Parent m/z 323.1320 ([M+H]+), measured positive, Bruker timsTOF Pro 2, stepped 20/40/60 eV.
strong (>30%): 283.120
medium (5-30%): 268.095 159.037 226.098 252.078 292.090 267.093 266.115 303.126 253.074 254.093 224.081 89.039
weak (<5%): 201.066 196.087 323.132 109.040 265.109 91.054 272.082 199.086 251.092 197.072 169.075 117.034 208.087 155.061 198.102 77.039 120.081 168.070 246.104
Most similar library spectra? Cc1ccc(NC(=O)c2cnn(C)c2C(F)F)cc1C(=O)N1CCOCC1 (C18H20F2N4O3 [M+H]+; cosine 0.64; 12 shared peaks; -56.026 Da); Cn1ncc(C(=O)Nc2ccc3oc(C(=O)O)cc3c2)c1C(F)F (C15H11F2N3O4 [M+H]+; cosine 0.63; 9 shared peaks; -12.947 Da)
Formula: C15H16F2N4O2
Unsaturation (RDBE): 9
Translate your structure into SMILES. CNC(=O)c1ccc(C)c(NC(=O)c2cn(C)nc2C(F)F)c1
